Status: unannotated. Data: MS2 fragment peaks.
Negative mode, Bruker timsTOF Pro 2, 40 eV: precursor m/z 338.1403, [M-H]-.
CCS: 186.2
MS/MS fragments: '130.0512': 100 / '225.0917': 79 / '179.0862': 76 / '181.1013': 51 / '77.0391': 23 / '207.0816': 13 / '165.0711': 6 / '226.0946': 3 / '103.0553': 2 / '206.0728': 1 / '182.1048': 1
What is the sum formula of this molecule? C20H21NO4. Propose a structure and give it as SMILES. O=C(O)C1COCCN1C(=O)CC(c1ccccc1)c1ccccc1.
